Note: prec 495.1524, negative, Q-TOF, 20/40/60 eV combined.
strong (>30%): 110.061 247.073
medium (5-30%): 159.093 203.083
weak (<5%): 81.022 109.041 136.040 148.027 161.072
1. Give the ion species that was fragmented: [2M-H]-
2. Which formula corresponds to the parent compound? C12H12N2O4
3. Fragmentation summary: 247.073 C12H11N2O4-; 203.083 C11H11N2O2-; 110.061 C6H8NO-
4. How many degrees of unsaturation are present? 8
5. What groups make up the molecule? carboxylic acid, amide, furan
6. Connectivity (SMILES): Cc1oc(CNC(=O)c2ccc[nH]2)cc1C(=O)O
